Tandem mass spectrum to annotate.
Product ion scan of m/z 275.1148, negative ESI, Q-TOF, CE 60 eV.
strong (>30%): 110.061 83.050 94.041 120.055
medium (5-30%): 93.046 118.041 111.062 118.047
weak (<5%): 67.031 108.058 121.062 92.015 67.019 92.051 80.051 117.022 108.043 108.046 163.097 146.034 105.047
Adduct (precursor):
[M-H]-
Proposed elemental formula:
C13H16N4O3
Identify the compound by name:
1-[4-(pyridazin-3-yl)piperazine-1-carbonyl]cyclopropane-1-carboxylic acid
Resolved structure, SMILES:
O=C(O)C1(C(=O)N2CCN(c3cccnn3)CC2)CC1
